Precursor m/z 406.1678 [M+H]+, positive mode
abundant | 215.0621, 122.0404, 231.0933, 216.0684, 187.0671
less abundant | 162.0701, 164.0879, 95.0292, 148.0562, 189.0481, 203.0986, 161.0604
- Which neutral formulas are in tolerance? C22H20FN5O2 (+1.0 ppm), C12H29FN5O5PS (-1.4 ppm), C15H29ClFNO8 (+9.8 ppm); 119 CHNOPSFCl formulas within 10 ppm
- Give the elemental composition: C22H20FN5O2
- Which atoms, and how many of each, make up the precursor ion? C22H21FN5O2+
- Fragmentation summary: 231.0933 C13H12FN2O+; 215.0621 C12H8FN2O+; 187.0671 C11H8FN2+
- Inferred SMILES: CC(C)c1c(C(=O)NCc2nc(-c3ccccc3)no2)cnn1-c1ccc(F)cc1
- MS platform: Bruker timsTOF Pro 2
- CE: 60 eV
- Collision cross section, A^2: 205.9
